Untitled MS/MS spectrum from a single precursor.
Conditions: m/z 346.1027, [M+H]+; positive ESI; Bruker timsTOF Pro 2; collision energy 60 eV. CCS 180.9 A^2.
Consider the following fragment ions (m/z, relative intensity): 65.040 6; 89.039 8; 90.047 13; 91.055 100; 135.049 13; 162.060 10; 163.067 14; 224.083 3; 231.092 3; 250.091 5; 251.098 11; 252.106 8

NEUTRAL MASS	345.0947
PRECURSOR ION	C17H17FN3O2S+
DIAGNOSTIC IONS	91.055 = benzyl/tropylium
FORMULA	C17H16FN3O2S
RDBE	11
GROUPS	aniline nitrogen; sulfonamide; benzene ring; pyridine; aryl fluoride
SMILES	CNS(=O)(=O)c1cccc(CNc2ccnc3c(F)cccc23)c1
